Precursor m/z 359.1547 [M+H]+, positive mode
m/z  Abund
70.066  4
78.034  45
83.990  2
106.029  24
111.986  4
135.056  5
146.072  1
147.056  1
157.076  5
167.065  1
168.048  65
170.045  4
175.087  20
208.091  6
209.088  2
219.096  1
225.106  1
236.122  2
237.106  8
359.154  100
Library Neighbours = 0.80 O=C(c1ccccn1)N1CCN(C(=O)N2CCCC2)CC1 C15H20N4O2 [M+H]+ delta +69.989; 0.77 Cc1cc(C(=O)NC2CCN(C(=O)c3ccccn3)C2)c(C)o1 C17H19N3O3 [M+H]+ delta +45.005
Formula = C18H22N4O2S
Fragments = 237.106 C12H17N2OS+; 208.091 C10H14N3S+; 175.087 C10H11N2O+; 168.048 C8H10NOS+; 157.076 C10H9N2+; 135.056 C7H7N2O+; 106.029 C6H4NO+; 78.034 C5H4N+
Diagnostic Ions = 70.066 = pyrrolinium (proline/pyrrolidine immonium)
Smiles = CC(C)(C)c1nc(C(=O)NC2CCN(C(=O)c3ccccn3)C2)cs1
Instrument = Bruker timsTOF Pro 2
Collision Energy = stepped 20/40/60 eV
Ccs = 191.0
